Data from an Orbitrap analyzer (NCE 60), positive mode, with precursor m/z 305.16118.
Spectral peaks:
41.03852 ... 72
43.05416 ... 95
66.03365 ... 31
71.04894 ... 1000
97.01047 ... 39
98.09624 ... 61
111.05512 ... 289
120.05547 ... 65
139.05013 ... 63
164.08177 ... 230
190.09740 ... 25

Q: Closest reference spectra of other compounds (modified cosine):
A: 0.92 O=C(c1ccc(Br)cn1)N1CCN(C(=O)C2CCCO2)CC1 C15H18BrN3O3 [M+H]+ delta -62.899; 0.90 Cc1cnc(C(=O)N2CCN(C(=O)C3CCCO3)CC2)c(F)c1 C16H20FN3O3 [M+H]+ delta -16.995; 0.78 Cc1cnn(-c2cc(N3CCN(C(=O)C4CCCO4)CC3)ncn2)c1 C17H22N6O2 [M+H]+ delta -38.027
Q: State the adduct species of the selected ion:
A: [M+H]+
Q: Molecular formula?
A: C15H20N4O3
Q: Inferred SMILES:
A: Cc1cncc(C(=O)N2CCN(C(=O)C3CCCO3)CC2)n1
